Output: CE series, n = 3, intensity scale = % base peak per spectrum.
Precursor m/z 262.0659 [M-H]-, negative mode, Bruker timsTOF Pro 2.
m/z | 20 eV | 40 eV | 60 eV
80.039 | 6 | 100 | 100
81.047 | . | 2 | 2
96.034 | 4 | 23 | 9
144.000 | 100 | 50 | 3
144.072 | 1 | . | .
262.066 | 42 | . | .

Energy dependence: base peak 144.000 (C4H4N2O2S-) at low CE -> 80.039 (C4H4N2-) at high CE.
1. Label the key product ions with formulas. 144.000 C4H4N2O2S-, 80.039 C4H4N2-
2. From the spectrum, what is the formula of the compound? C12H13N3O2S
3. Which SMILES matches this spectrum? Cc1[nH]ncc1S(=O)(=O)N1CCc2ccccc21
